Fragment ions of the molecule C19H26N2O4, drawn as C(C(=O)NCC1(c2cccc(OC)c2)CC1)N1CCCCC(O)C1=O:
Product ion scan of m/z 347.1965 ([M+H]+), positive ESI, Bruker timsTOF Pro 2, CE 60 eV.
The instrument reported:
70.066, 10; 77.040, 3; 79.055, 3; 85.066, 30;
89.040, 3; 90.048, 6; 91.055, 6; 96.082, 8;
103.055, 5; 105.071, 3; 114.092, 100; 115.054, 4;
118.041, 8; 121.066, 5; 131.049, 3; 133.066, 11;
142.086, 10; 146.072, 3; 170.082, 6
CCS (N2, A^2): 262.0
